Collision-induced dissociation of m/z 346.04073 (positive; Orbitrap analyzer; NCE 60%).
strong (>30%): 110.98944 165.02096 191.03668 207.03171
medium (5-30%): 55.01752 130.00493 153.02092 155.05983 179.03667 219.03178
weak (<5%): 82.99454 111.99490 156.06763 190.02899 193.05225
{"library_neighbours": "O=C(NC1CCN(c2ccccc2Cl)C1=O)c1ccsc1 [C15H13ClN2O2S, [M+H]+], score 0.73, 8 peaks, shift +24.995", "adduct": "[M+H]+", "formula": "C16H12ClN3O2S", "groups": "amide; pyridine; thiophene; pyrimidine; aryl chloride", "smiles": "O=C(c1ccsc1)N1CCc2nc3ccc(Cl)cn3c(=O)c2C1"}
